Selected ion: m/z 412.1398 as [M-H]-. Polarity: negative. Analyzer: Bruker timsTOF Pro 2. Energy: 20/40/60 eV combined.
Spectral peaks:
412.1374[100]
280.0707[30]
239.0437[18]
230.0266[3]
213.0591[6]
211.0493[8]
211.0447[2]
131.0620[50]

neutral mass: 413.1463
candidate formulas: C21H18F3N5O (+1.8 ppm), C14H21FN9O3P (-4.4 ppm), C20H28FNO3S2 (-5.8 ppm), C11H21F6N7OS (+9.3 ppm); 142 CHNOPSFCl formulas within 10 ppm
formula: C21H18F3N5O
smiles: Cc1nn(-c2ccc(C(F)(F)F)cn2)c(C)c1CC(=O)Nc1cccc2[nH]ccc12
